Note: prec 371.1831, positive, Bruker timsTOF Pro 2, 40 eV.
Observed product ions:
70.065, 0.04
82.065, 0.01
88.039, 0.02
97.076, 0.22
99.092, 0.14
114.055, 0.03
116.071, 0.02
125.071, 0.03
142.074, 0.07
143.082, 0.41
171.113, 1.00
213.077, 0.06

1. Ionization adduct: [M+H]+
2. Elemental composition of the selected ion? C18H23N6O3+
3. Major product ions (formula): 171.113 C8H15N2O2+, 143.082 C6H11N2O2+, 97.076 C5H9N2+
4. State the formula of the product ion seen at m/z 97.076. C5H9N2+
5. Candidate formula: C18H22N6O3
6. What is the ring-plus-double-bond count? 11
7. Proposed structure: CCOC(=O)N1CCN(Cc2nnc3n(C)c(=O)c4ccccc4n23)CC1
